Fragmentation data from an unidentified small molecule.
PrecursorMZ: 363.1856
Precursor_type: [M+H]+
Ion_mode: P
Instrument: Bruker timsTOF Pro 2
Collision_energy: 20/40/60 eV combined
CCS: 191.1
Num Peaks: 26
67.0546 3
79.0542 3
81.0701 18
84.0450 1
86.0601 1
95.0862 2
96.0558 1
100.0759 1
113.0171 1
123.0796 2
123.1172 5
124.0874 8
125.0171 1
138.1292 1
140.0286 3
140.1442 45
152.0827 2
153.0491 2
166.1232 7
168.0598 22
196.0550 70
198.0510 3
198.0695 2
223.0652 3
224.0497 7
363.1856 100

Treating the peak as [M+H]+ leaves a neutral of 363.1856 - 1.0073 = 362.1783 Da.
10 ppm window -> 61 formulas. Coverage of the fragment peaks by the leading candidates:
C11H26N10S2 0.0 ppm, 97%
C18H26N4O2S +1.9 ppm, 100%
C13H27ClN8S +4.2 ppm, 97%
C15H24F2N4O4 +4.9 ppm, 100%
C11H23FN10OS +6.1 ppm, 100%
Tie-break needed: C18H26N4O2S = C15H24F2N4O4 on fragment coverage. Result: C18H26N4O2S (+1.9 ppm, RDBE 8).
What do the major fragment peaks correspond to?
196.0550 C8H10N3OS+, loss of C10H17NO
168.0598 C7H10N3S+, loss of C11H17NO2
166.1232 C10H16NO+, loss of C8H11N3OS
140.1442 C9H18N+, loss of C9H9N3O2S
140.0286 C5H6N3S+, loss of C13H21NO2
123.1172 C9H15+, loss of C9H12N4O2S
81.0701 C6H9+, loss of C12H18N4O2S
Fragment-to-structure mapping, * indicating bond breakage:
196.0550 *Cc1csc(N2CCCNC2=O)n1
166.1232 *C(=O)N1CCCC2CCCCC21
140.1442 *N1CCCC2CCCCC21
123.1172 *CCCC1CCCCC1*
Best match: O=C1NCCCN1c1nc(CC(=O)N2CCCC3CCCCC32)cs1 [C18H26N4O2S]
